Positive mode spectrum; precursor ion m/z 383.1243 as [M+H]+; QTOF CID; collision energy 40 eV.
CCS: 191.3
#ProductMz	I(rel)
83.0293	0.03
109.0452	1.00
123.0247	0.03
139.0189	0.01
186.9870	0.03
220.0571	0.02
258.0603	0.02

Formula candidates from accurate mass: C20H18N2O6 (+1.4 ppm), C18H20F2N2O3S (+2.0 ppm), C16H20FN4O4P (-9.4 ppm); 151 CHNOPSFCl formulas within 10 ppm. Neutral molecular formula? C18H20F2N2O3S. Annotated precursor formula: C18H21F2N2O3S+. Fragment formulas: 186.9870 C7H4FO3S+, 109.0452 C7H6F+. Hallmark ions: 109.0452 = fluorobenzyl. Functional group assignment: amide; sulfonamide; benzene ring; aryl fluoride. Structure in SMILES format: CCN(CC)S(=O)(=O)c1ccc(F)c(C(=O)NCc2ccc(F)cc2)c1.
